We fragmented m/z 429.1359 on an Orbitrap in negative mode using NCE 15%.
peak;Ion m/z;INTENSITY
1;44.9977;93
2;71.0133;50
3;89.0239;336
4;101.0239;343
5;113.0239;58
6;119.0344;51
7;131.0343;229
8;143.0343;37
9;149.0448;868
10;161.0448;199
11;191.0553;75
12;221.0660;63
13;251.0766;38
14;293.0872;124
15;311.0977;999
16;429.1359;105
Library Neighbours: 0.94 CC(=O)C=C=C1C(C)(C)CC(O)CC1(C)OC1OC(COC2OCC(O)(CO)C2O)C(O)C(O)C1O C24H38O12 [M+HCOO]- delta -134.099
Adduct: [M+HCOO]-
Formula: C13H24N2O11
Diagnostic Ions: 113.0239 = hexuronic-acid or hexose ring fragment
Groups: alcohol, glycoside
Name: Macrozamin
Smiles: C[N+]([O-])=NCOC1OC(COC2OCC(O)C(O)C2O)C(O)C(O)C1O
Main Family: Zamiaceae
